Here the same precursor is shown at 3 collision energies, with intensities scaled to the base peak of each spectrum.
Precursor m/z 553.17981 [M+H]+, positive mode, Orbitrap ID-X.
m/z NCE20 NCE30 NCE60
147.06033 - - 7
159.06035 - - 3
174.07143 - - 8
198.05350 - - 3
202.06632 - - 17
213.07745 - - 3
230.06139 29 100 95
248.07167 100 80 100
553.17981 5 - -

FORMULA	C30H22F2N6O3
CLASS	Anilides
NAME	Merestinib
SMILES	Cc1ccc(C(=O)Nc2ccc(Oc3cc4cnn(C)c4cc3-c3cn[nH]c3)c(F)c2)c(=O)n1-c1ccc(F)cc1
